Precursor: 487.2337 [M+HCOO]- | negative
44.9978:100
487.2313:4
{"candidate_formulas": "C26H34O6 (-0.1 ppm), C18H38N2O8S (+1.4 ppm), C19H40ClFN4S2 (-2.7 ppm), C18H37F2N4O2PS (+2.7 ppm); 55 CHNOPSFCl formulas within 5 ppm", "formula": "C26H34O6", "fragments": "44.9978 CHO2-", "np_class": "Shikimates and Phenylpropanoids / Coumarins", "name": "3-O-Acetylepisamarcandin", "smiles": "CC(=O)OC1CCC2(C)C(COc3ccc4ccc(=O)oc4c3)C(C)(O)CCC2C1(C)C", "reported_from": "Ferula sinkiangensis, Ferula kokanica and others", "instrument": "Orbitrap ID-X", "collision_energy": "stepped or merged NCE 15/20/60"}
